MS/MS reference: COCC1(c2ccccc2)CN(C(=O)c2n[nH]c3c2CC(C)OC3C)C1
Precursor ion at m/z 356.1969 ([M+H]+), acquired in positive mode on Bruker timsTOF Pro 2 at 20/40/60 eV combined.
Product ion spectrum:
{"peaks": [
  {"mz": 91.0554, "intensity": 2.7, "ann": "C7H7+"},
  {"mz": 128.0629, "intensity": 5.0, "ann": "C10H8+"},
  {"mz": 129.0708, "intensity": 24.1, "ann": "C10H9+"},
  {"mz": 135.0562, "intensity": 54.3, "ann": "C7H7N2O+"},
  {"mz": 146.0972, "intensity": 5.6, "ann": "C10H12N+"},
  {"mz": 161.0967, "intensity": 2.1, "ann": "C11H13O+"},
  {"mz": 178.1237, "intensity": 3.2, "ann": "C11H16NO+"},
  {"mz": 179.0825, "intensity": 100.0, "ann": "C9H11N2O2+"},
  {"mz": 208.1087, "intensity": 4.6, "ann": "C10H14N3O2+"},
  {"mz": 324.1720, "intensity": 2.3, "ann": "C19H22N3O2+"},
  {"mz": 356.1975, "intensity": 86.1, "ann": "C20H26N3O3+"}
]}
Collision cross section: 189.5
